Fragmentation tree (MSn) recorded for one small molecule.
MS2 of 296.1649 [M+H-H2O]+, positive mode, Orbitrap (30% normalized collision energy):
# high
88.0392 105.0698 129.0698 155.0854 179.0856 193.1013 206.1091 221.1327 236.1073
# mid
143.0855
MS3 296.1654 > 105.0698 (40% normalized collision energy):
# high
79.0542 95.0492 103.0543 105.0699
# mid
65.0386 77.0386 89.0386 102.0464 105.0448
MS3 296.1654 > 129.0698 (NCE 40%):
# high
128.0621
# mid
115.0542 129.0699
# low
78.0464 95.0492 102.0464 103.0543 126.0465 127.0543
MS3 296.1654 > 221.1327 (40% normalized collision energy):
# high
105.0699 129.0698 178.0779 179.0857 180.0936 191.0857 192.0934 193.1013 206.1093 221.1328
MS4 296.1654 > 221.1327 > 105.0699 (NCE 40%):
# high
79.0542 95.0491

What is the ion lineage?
C19H22NO2+ -(C11H13NO2)-> C8H9+
C19H22NO2+ -(C9H13NO2)-> C10H9+
C19H22NO2+ -(C2H5NO2)-> C17H17+ -(C9H8)-> C8H9+
So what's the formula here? C19H23NO3
What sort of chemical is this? Indoles and derivatives
Compound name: Mavoglurant
Structure, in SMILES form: O(C)C(=O)N1CCC2C1CCCC2(O)C#Cc1cccc(C)c1
